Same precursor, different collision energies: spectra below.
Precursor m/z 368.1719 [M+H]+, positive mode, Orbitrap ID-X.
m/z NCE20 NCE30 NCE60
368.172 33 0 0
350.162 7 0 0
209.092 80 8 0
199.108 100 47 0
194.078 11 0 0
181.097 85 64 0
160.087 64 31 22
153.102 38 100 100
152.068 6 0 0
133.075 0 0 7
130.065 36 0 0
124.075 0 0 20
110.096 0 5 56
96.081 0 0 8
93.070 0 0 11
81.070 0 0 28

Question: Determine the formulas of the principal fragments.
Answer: 209.092 C10H13N2O3+, 181.097 C9H13N2O2+, 160.087 C9H10N3+, 153.102 C8H13N2O+, 124.075 C7H10NO+, 110.096 C7H12N+, 93.070 C7H9+, 81.070 C6H9+
Question: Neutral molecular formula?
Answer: C19H21N5O3
Question: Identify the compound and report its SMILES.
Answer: O=C(CN1C(=O)NC2(CCCCC2)C1=O)Nc1cccc(-c2cn[nH]c2)c1
